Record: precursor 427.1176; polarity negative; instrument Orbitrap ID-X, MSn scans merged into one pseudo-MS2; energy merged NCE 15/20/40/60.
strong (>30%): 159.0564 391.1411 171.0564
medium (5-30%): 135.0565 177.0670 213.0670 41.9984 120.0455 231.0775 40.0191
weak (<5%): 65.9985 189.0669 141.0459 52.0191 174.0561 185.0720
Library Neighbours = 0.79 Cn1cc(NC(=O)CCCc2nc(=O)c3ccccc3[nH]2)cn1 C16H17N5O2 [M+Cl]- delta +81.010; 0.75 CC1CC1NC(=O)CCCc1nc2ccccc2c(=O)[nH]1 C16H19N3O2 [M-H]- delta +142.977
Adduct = [M+Cl]-
Candidate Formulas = C21H20N4O4 (-0.7 ppm), C11H24ClF3N8S (-0.8 ppm), C22H21FN4S (+2.8 ppm), C16H29ClF3O3P (-3.3 ppm), C12H29ClN4O6S (-3.7 ppm); 69 CHNOPSFCl formulas within 5 ppm
Formula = C21H20N4O4
Fragments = 391.1411 C21H19N4O4-; 177.0670 C9H9N2O2-; 171.0564 C10H7N2O-; 159.0564 C9H7N2O-; 135.0565 C7H7N2O-
Diagnostic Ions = 41.9984 = cyanate
Smiles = CN1C(=O)COc2cc(NC(=O)CCCc3nc(=O)c4ccccc4[nH]3)ccc21
